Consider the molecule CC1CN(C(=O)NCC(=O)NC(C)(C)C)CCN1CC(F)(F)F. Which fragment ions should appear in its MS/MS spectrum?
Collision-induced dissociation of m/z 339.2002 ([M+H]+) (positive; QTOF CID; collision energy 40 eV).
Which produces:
strong (>30%): 209.090
medium (5-30%): 101.035 126.053 153.064 167.079 181.095 183.111
weak (<5%): 238.117
Ion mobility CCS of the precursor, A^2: 183.8
